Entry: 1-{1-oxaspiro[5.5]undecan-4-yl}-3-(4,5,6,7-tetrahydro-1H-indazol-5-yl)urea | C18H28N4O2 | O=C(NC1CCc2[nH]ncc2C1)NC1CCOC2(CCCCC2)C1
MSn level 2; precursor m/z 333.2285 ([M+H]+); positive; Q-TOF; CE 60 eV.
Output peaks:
big peaks [>30%]: 121.077 [C7H9N2+] | mid-size peaks [5-30%]: 74.060 [C3H8NO+] 77.039 [C6H5+] 79.055 [C6H7+] 81.070 [C6H9+] 91.055 [C7H7+] 93.070 [C7H9+] 94.066 [C6H8N+] 107.086 [C8H11+] 164.083 [C8H10N3O+] | small peaks [<5%]: 81.045 [C4H5N2+] 104.050 [C7H6N+]
